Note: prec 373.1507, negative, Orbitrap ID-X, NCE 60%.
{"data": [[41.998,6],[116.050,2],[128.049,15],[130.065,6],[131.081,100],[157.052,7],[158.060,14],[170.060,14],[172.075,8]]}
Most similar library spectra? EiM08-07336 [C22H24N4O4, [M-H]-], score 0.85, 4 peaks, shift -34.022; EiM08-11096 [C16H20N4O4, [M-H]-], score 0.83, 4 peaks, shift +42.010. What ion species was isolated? [M-H]-. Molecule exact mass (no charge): 374.1590. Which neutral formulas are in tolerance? C19H29ClFO2P (+0.5 ppm), C18H22N4O5 (-2.8 ppm), C16H21F3N4O3 (+3.7 ppm), C16H29F3O2S2 (+5.0 ppm); 49 CHNOPSFCl formulas within 5 ppm. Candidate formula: C18H22N4O5. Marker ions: 41.998 = cyanate. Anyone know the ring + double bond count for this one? 10. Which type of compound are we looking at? Amino acids, peptides, and analogues. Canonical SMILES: CC(=O)c1cn(CC(=O)NC(CCCNC(N)=O)C(=O)O)c2ccccc12.
